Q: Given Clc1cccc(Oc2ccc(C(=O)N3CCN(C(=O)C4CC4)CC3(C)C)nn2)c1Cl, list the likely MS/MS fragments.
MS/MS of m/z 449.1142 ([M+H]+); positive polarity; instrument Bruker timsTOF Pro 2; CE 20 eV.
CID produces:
449.1153 100 C21H23Cl2N4O3+
381.0890 53 C17H19Cl2N4O2+
363.0788 34 C17H17Cl2N4O+
310.0155 12 C13H10Cl2N3O2+
166.1232 3 C10H16NO+
338.0466 2 C15H14Cl2N3O2+
